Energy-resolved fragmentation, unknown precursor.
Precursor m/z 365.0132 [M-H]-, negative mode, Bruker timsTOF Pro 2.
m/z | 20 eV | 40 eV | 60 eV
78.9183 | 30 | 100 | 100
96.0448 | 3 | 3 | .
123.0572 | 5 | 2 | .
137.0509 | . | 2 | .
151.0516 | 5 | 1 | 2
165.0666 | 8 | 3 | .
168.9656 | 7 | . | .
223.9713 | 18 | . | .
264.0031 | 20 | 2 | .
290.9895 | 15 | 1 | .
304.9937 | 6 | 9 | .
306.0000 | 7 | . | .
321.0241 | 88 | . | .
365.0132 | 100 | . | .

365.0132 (C15H14BrN2O4-) rules the low-energy spectrum, and 78.9183 (Br-) rules the high-energy one.
Peak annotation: 321.0241 C14H14BrN2O2-; 290.9895 C13H10BrNO2-; 223.9713 C9H7BrNO-; 78.9183 Br-
Candidate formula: C15H15BrN2O4
Identify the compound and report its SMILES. c1c(Br)cccc1CN(CC(=O)O)C(=O)c1c(C)noc1C
